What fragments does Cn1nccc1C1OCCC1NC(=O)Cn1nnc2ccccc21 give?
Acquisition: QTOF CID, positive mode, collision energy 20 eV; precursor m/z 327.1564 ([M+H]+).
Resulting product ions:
mz,intensity,formula
96.069,16,C5H8N2+
123.056,17,C6H7N2O+
133.076,15,C8H9N2+
150.079,20,
150.103,48,C8H12N3+
151.087,25,C8H11N2O+
166.098,13,C8H12N3O+
171.092,13,
180.114,32,C9H14N3O+
181.085,29,
189.103,16,
190.099,18,C10H12N3O+
208.108,14,C10H14N3O2+
209.116,25,
217.099,14,
253.145,16,
271.156,13,
281.140,39,
299.150,48,
327.158,100,C16H19N6O2+
